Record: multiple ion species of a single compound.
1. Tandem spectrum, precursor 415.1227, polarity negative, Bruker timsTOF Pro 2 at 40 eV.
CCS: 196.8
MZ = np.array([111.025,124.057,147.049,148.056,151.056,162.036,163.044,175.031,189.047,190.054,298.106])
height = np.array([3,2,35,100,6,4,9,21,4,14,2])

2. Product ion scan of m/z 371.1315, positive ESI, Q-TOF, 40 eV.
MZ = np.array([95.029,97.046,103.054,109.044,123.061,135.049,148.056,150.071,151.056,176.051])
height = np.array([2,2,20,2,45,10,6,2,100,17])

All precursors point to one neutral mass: 370.1245 from 415.1227 as [M+HCOO]-; 370.1242 from 371.1315 as [M+H]+.
{"formula": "C19H16F2N4O2", "fragments": "from the [M+H]+ precursor, 151.056 C9H8FO+, 148.056 C9H7FN+, 123.061 C8H8F+, 103.054 C8H7+", "smiles": "Cc1cc(F)ccc1-n1cc(C(=O)NC2CCOc3ccc(F)cc32)nn1"}
